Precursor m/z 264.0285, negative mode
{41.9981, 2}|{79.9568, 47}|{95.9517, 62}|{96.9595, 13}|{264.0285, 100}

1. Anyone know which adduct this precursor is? [M-H]-
2. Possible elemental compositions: C7H12Cl2F3N3 (-1.0 ppm), C8H12FN3O2S2 (+1.1 ppm), C9H12ClNO6 (+1.7 ppm), C5H13F2N3O3S2 (-3.3 ppm), C7H11N3O6S (-4.1 ppm); 19 CHNOPSFCl formulas within 5 ppm
3. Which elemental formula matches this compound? C7H11N3O6S
4. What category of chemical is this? Organic acids and derivatives > Carboxylic acids and derivatives > Amino acids, peptides, and analogues
5. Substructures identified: amide; urea; piperidine
6. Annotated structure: NC(=O)C1CCC2CN1C(=O)N2OS(=O)(=O)O
7. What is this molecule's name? Avibactam
8. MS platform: Orbitrap ID-X
9. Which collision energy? stepped or merged NCE 20/45/60
